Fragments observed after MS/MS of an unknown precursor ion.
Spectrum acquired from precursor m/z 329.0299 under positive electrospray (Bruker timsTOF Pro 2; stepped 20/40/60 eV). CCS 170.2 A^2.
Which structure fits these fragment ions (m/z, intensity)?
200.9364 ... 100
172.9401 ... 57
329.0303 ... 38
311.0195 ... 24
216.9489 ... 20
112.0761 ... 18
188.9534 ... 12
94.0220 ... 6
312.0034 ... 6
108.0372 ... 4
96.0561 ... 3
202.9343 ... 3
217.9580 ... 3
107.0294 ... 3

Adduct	[M+H]+
Neutral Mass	328.0223
Fragments	312.0034 C13H12BrFNO2+, 311.0195 C13H13BrFN2O+, 200.9364 C7H3BrFO+, 172.9401 C6H3BrF+, 112.0761 C6H10NO+, 96.0561 C6H8O+, 94.0220 C6H3F+
Formula	C13H14BrFN2O2
Groups	amide; lactam; benzene ring; aryl fluoride; aryl bromide
Smiles	CC1(CNC(=O)c2cc(F)cc(Br)c2)CCC(=O)N1
